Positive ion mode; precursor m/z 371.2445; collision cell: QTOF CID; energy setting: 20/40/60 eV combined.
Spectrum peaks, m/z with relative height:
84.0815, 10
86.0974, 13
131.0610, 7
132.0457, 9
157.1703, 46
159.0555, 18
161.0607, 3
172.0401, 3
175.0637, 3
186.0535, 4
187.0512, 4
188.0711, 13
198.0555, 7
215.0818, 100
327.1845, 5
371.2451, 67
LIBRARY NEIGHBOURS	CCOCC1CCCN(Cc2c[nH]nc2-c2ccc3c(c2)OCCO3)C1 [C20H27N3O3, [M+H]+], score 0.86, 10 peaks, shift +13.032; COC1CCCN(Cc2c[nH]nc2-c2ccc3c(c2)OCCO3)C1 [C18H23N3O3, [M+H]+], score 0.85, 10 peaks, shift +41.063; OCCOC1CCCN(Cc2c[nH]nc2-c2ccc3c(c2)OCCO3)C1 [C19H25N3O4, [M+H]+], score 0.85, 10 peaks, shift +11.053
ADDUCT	[M+H]+
FORMULA	C21H30N4O2
PRECURSOR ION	C21H31N4O2+
GROUPS	tertiary amine; benzene ring; pyrrolidine; pyrazole
SMILES	CCN(CC)CC1CCN(Cc2c[nH]nc2-c2ccc3c(c2)OCCO3)C1
